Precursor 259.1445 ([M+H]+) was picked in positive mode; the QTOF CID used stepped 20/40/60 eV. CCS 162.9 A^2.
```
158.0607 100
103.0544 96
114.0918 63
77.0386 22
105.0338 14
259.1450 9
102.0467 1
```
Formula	C15H18N2O2
Fragments	158.0607 C10H8NO+; 114.0918 C6H12NO+; 77.0386 C6H5+
Diagnostic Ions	77.0386 = phenyl
Name	3-methyl-4-[(5-phenyl-1,3-oxazol-2-yl)methyl]morpholine
Smiles	CC1COCCN1Cc1ncc(-c2ccccc2)o1
